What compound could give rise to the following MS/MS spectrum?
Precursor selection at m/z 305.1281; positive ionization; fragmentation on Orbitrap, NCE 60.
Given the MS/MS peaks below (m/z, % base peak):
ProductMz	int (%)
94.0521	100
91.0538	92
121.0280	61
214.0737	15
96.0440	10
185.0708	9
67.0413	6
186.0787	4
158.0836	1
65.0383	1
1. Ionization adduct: [M+H]+
2. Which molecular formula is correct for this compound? C19H16N2O2
3. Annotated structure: O=C(Nc1cccnc1)c1ccc(OCc2ccccc2)cc1
